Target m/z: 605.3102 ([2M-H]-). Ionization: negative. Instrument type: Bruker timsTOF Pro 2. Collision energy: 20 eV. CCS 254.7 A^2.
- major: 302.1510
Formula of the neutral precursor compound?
C16H21N3O3
